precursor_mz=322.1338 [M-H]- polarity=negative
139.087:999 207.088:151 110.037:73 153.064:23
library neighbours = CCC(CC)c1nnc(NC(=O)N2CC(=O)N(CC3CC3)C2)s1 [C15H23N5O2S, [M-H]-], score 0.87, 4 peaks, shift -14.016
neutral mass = 323.1416
candidate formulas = C13H23ClFN3O3 (-0.4 ppm), C14H21N5O2S (-1.6 ppm), C15H27Cl2NO2 (-2.5 ppm), C10H22F4N3O2P (+7.7 ppm); 35 CHNOPSFCl formulas within 10 ppm
formula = C14H21N5O2S
smiles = CC(C)(C)c1nnc(NC(=O)N2CC(=O)N(CC3CC3)C2)s1
instrument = Bruker timsTOF Pro 2
collision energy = 60 eV
ccs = 188.1
